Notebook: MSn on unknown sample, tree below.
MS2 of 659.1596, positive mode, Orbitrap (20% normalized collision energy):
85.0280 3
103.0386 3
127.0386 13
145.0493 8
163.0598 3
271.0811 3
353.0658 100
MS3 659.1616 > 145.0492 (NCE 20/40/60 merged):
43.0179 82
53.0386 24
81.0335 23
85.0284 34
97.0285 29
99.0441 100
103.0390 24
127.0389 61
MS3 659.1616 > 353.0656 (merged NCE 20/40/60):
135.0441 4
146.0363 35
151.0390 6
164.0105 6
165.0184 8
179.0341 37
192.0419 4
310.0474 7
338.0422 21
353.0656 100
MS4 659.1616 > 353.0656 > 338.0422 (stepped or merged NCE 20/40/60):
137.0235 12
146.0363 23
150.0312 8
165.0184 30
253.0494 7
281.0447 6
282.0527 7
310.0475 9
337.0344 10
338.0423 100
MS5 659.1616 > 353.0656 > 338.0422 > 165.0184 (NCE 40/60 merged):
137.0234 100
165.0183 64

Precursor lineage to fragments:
C31H31O16+ -(C25H22O12)-> C6H9O4+
C31H31O16+ -(C12H18O9)-> C19H13O7+ -(CH3)-> C18H10O7+ -(C10H5O3)-> C8H5O4+
What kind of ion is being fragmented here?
[M+H]+
From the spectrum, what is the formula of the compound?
C31H30O16
Which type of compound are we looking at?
Phenylpropanoids and polyketides > Coumarins and derivatives > Coumarin glycosides
Classify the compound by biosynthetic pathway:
Shikimates and Phenylpropanoids / Coumarins
Tentative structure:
o1c(=O)ccc2ccc(Oc3cc4cc(OC)c(OC5OC(COC(=O)CC(C)(O)CC(=O)O)C(O)C(O)C5O)cc4oc3=O)cc12
Substance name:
HY-N8128
Natural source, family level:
Thymelaeaceae
